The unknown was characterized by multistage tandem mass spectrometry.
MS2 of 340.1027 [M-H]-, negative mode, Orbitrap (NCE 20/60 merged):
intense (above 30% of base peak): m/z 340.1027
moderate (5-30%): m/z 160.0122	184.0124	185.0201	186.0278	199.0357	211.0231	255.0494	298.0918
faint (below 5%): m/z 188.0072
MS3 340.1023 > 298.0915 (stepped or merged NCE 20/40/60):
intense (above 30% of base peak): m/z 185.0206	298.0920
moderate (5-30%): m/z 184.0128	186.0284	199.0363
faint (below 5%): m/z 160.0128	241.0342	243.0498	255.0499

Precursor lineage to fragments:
C14H13F3N5O2- -(C2H2O)-> C12H11F3N5O-
formula	C14H14F3N5O2
smiles	CC(=O)N1CCN(C(=O)c2cncc3[nH]c(C(F)(F)F)nc23)CC1
